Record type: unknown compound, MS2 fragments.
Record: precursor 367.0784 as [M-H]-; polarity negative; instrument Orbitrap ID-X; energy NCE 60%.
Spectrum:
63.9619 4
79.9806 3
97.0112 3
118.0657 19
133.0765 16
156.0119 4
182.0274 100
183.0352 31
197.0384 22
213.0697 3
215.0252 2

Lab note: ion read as [M-H]-, so M = 367.0784 + 1.0073 = 368.0857 Da.
Only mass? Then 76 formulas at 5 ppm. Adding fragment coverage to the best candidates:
C11H21ClN6O2S2 +0.2 ppm, 99%
C10H21N6O3PS2 +0.7 ppm, 99%
C16H20N2O4S2 -2.1 ppm, 100%
Coverage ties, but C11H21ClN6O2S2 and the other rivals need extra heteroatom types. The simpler C16H20N2O4S2 is right (-2.1 ppm; RDBE 8).
Consistent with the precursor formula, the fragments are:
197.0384 C8H9N2O2S-, loss of C8H10O2S
183.0352 C8H9NO2S-, loss of C8H10NO2S
182.0274 C8H8NO2S-, loss of C8H11NO2S
156.0119 C6H6NO2S-, loss of C10H13NO2S
63.9619 O2S-, loss of C16H19N2O2S
Fragmentation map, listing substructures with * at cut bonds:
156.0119 *c1ccc(S(N)(=O)=O)cc1
The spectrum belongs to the C16H20N2O4S2 compound c1(C(=O)O)cc(CN(C)C(C)c2ccc(S(N)(=O)=O)cc2)c(C)s1.
